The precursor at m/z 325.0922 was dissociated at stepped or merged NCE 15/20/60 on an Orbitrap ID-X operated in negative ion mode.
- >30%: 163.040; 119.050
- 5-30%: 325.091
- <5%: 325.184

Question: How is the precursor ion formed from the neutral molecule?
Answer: [M-H]-
Question: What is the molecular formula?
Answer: C15H18O8
Question: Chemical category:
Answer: Hydroxycinnamic acids and derivatives
Question: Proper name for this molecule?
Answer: beta-D-Glucopyranose, 1-O-[(2E)-3-(2-hydroxyphenyl)-1-oxo-2-propen-1-yl]-
Question: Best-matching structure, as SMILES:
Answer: Oc1ccccc1C=CC(=O)OC1OC(CO)C(O)C(O)C1O
